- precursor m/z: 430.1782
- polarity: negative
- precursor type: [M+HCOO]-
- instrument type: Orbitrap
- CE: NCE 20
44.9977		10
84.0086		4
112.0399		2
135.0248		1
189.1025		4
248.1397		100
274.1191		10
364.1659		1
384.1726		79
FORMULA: C21H24FN3O3
SMILES: N1(C(=O)Cc2ccccc2F)CC(O)CC1C(=O)NCc1ccncc1CC
